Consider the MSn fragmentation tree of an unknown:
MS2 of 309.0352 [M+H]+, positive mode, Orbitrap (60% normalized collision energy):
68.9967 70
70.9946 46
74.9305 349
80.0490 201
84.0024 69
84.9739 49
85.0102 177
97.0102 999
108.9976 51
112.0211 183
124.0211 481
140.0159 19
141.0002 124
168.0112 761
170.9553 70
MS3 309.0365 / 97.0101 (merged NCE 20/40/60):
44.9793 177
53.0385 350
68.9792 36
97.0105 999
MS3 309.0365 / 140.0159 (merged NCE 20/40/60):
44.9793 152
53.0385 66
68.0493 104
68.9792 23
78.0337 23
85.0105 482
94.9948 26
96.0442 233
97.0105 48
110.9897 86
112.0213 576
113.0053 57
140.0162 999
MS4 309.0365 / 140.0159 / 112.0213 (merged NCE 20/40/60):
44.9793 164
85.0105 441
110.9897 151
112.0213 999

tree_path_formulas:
C13H13N2O3S2+, minus C8H8N2O3S gives C5H5S+
C13H13N2O3S2+, minus C7H7NO2S gives C6H6NOS+, minus CO gives C5H6NS+
{"formula": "C13H12N2O3S2", "name": "5-[N-(2-thienylacetyl)ethanehydrazonoyl]-2-thiophenecarboxylic acid", "smiles": "CC(=NNC(=O)Cc1cccs1)c1ccc(C(=O)O)s1"}
